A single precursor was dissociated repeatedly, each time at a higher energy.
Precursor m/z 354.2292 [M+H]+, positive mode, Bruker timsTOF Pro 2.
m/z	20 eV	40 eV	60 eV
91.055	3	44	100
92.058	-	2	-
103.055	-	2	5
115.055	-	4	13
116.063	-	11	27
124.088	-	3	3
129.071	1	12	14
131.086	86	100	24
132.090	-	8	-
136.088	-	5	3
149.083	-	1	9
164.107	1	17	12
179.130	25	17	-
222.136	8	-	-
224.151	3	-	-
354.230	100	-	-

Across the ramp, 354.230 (C20H28N5O+) is the base peak at the low end and 91.055 (C7H7+) at the high end.
Question: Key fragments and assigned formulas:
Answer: 179.130 C9H15N4+, 164.107 C10H14NO+, 131.086 C10H11+, 129.071 C10H9+, 116.063 C9H8+, 115.055 C9H7+, 91.055 C7H7+
Question: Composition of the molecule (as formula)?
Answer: C20H27N5O
Question: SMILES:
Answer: Cc1cc(N2CCN(CC(=O)NC(c3ccccc3)C3CC3)CC2)n[nH]1
Question: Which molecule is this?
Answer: N-[cyclopropyl(phenyl)methyl]-2-[4-(5-methyl-1H-pyrazol-3-yl)piperazin-1-yl]acetamide
